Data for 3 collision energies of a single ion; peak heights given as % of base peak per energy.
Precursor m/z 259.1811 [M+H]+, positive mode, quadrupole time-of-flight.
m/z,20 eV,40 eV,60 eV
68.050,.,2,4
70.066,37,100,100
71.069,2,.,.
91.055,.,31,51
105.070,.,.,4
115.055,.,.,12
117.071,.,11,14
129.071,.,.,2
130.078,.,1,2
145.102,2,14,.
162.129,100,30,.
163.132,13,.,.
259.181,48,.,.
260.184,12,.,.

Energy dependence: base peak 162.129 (C11H16N+) at low CE -> 70.066 (C4H8N+) at high CE.
What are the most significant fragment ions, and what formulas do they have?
162.129 C11H16N+; 145.102 C11H13+; 117.071 C9H9+; 115.055 C9H7+; 91.055 C7H7+; 70.066 C4H8N+
Neutral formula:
C16H22N2O
Structure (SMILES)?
O=C(C1CCCN1)N1CCCC1Cc1ccccc1
